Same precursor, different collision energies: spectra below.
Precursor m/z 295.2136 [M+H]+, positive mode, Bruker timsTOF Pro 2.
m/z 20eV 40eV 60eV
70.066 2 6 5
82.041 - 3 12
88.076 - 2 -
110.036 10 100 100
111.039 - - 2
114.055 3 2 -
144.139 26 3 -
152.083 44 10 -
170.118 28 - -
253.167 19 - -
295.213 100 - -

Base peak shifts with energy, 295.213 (C15H27N4O2+) first, then 110.036 (C4H4N3O+) at the top of the ramp.
Best-fit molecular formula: C15H26N4O2. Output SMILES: CC(C)COC1CCN(C(=O)Nc2cnn(C(C)C)c2)C1.
